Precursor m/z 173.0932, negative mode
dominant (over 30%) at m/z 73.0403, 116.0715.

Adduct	[M-H]-
Neutral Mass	174.1004
Candidate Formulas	C7H14N2O3 (+0.2 ppm)
Formula	C7H14N2O3
Name	Glycyl-L-valine
Smiles	CC(C)C(NC(=O)CN)C(=O)O
Instrument	Orbitrap ID-X
Collision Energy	NCE 60
